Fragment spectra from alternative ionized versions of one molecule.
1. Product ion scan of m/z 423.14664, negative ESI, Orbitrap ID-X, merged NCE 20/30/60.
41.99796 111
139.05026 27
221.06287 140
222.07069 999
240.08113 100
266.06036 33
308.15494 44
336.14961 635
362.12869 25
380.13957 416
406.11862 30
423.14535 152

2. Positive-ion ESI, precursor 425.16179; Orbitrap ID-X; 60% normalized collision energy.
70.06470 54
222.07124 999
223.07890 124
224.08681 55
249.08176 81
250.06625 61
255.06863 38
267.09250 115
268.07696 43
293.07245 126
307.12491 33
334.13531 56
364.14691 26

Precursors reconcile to 424.1539 from 423.14664 as [M-H]-, 424.1545 from 425.16179 as [M+H]+.
{"formula": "C22H21FN4O4", "fragments": "from the [M+H]+ precursor, 293.07245 C17H10FN2O2+; 267.09250 C16H12FN2O+; 249.08176 C16H10FN2+; 223.07890 C15H10FN+; 222.07124 C15H9FN+", "smiles": "NC(=O)NCCCC(NC(=O)c1cc(-c2ccc(F)cc2)nc2ccccc12)C(=O)O", "name": "EiM08-22274"}
